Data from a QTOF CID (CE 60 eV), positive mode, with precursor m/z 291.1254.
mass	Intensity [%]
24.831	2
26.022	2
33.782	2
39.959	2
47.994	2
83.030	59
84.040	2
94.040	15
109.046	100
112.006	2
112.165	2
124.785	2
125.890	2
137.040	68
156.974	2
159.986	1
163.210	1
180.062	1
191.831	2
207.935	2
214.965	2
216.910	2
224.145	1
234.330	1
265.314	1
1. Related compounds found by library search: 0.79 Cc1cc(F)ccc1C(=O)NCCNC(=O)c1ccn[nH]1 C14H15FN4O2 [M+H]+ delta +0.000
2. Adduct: [M+H]+
3. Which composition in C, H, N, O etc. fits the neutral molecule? C14H15FN4O2
4. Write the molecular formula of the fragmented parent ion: C14H16FN4O2+
5. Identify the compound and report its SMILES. Cc1ccc(F)c(C(=O)NCCNC(=O)c2ccn[nH]2)c1
6. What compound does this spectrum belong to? 2-fluoro-5-methyl-N-{2-[(1H-pyrazol-5-yl)formamido]ethyl}benzamide
